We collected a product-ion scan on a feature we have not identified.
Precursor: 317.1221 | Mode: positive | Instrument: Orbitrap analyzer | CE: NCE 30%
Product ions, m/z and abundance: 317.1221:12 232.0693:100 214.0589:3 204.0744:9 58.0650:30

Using [M+H]+, the arithmetic 317.1221 - 1.0073 gives 316.1148 Da for M.
Elemental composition C13H15F3N4O2 (+0.4 ppm, RDBE 7), picked from 28 formulas within 5 ppm.
Which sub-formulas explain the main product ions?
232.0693 C9H9F3N3O+, loss of C4H7NO
204.0744 C8H9F3N3+, loss of C5H7NO2
58.0650 C3H8N+, loss of C10H8F3N3O2
Cleaved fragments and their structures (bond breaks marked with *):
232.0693 *C1CN(c2nccc(C(F)(F)F)n2)CCO1
204.0744 *CCN(C*)c1nccc(C(F)(F)F)n1
58.0650 *NC1CC1
Match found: C13H15F3N4O2 / O=C(NC1CC1)C1CN(c2nccc(C(F)(F)F)n2)CCO1
